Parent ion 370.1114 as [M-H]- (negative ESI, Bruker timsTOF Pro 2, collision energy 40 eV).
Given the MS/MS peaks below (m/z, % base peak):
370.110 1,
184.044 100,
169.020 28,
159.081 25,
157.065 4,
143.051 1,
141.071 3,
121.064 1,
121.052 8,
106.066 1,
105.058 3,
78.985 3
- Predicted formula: C20H21NO4S
- What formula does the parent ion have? C20H20NO4S-
- Annotate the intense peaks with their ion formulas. 184.044 C8H10NO2S-; 169.020 C7H7NO2S-; 159.081 C11H11O-; 157.065 C11H9O-; 78.985 CH3O2S-
- In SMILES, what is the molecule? Cc1ccc(S(C)(=O)=O)c(NC(=O)C2CC23CCOc2ccccc23)c1
